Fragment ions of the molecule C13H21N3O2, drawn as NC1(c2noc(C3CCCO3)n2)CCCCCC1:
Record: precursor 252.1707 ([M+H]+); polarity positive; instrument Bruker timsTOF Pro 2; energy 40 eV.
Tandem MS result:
71.0503:3 93.0704:4 95.0865:20 112.1128:100 137.1081:9
